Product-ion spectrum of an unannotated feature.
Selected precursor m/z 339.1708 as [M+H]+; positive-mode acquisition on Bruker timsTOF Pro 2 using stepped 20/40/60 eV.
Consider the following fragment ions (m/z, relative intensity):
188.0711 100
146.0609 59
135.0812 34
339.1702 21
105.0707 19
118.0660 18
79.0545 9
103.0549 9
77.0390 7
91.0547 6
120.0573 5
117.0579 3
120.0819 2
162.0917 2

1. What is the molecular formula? C20H22N2O3
2. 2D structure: COc1ccc(CCNC(=O)c2ccc3c(c2)CCN3C(C)=O)cc1
